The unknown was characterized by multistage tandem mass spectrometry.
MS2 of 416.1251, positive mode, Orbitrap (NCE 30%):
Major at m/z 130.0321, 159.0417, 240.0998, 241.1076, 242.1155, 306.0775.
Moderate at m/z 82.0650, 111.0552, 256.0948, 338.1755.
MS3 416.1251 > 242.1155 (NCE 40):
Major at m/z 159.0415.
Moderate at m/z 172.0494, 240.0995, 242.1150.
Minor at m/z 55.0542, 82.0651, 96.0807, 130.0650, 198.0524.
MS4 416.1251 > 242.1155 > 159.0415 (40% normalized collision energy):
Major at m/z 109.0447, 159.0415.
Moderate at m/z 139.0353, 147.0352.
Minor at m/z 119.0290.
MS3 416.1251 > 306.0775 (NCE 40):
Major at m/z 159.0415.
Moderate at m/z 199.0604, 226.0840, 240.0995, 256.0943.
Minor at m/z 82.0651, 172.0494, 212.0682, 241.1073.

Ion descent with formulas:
C18H21F3N3O3S+ -(C5H6N2O)-> C13H15F3NO2S+
Q: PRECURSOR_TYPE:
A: [M+H]+
Q: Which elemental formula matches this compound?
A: C18H20F3N3O3S
Q: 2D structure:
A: Cc1ccc(OCC2CCN(S(=O)(=O)Cc3cccc(C(F)(F)F)c3)C2)nn1
